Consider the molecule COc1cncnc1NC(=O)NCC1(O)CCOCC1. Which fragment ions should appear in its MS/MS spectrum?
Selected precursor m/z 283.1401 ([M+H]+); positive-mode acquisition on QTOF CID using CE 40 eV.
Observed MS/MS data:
strong (>30%): 126.067 [C5H8N3O+] 111.043 [C6H7O2+]
medium (5-30%): 152.046 [C6H6N3O2+] 109.040 [C5H5N2O+] 97.065 [C6H9O+]
weak (<5%): 83.048 [C5H7O+] 79.055 [C6H7+] 79.029 [C4H3N2+]
CCS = 164.8
